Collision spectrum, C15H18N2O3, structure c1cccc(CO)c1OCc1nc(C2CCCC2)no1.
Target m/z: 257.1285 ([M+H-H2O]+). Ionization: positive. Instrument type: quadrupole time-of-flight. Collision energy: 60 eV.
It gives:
strong (>30%): 107.0500 79.0545 77.0388
medium (5-30%): 116.0503 95.0611 91.0546 89.0386 68.0497 67.0542 67.0420 65.0390
weak (<5%): 131.0499 94.0658 90.0471 82.0652 81.0697
